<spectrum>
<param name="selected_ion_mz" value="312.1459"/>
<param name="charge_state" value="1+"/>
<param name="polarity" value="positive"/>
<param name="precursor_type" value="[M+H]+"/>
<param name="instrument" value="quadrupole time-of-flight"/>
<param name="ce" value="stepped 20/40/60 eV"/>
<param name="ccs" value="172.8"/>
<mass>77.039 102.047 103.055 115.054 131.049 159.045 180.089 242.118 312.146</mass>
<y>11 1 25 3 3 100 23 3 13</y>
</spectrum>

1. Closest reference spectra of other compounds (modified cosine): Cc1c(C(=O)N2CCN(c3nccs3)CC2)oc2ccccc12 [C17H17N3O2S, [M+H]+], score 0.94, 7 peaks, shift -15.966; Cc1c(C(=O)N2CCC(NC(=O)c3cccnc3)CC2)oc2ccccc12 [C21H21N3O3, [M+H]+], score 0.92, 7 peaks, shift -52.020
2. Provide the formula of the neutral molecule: C16H17N5O2
3. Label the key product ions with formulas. 242.118 C15H16NO2+, 180.089 C7H10N5O+, 159.045 C10H7O2+, 131.049 C9H7O+, 115.054 C9H7+, 103.055 C8H7+, 77.039 C6H5+
4. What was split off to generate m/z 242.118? CH2N4
5. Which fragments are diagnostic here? 77.039 = phenyl
6. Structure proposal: Cc1c(C(=O)N2CCCC(c3nnn[nH]3)C2)oc2ccccc12
